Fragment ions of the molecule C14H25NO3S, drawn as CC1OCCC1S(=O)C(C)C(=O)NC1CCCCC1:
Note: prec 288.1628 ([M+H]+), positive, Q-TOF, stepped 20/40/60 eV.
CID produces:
tall (30-100%): 74.060, 154.123, 155.131 | medium (5-30%): 67.054, 83.086, 85.065, 117.038, 126.092, 172.134, 202.090, 204.105, 288.163
